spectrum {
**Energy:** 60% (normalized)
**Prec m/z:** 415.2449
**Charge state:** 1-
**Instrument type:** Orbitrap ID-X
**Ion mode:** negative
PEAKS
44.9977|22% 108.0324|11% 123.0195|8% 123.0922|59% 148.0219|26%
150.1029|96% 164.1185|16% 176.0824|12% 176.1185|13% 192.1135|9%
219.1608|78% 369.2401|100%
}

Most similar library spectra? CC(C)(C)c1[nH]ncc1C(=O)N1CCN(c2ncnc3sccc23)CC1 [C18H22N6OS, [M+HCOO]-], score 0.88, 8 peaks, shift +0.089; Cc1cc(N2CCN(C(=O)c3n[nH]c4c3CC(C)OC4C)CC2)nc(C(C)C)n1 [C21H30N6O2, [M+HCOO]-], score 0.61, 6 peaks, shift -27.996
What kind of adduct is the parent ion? [M+HCOO]-
So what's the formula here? C20H30N6O
Any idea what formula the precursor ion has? C21H31N6O3-
Which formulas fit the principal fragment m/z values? 369.2401 C20H29N6O-, 219.1608 C12H19N4-, 164.1185 C9H14N3-, 150.1029 C8H12N3-, 123.0922 C7H11N2-
